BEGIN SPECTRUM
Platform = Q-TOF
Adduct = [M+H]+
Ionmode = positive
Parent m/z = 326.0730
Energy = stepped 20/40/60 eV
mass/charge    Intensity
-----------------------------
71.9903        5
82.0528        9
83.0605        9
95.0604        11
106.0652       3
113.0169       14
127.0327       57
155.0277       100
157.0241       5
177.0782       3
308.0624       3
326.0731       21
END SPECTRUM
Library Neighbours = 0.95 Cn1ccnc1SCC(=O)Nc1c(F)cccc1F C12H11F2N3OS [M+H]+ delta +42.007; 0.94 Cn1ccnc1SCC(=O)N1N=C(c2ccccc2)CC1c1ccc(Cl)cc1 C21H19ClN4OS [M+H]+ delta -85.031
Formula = C14H16ClN3O2S
Smiles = COc1cc(Cl)c(C)cc1NC(=O)CSc1nccn1C
